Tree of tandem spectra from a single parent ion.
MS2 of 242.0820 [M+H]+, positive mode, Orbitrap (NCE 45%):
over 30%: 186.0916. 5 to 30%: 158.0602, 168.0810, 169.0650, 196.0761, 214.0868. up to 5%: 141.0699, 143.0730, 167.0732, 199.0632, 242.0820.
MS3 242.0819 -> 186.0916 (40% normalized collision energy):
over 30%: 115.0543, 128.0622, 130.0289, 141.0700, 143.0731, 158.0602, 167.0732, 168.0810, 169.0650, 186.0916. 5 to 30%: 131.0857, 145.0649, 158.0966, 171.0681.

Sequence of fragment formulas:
C14H12NO3+ -(C2O2)-> C12H12NO+
FORMULA	C14H11NO3
SMILES	CC1(C)C(=O)NC2=C1C(=O)C(=O)c1ccccc12
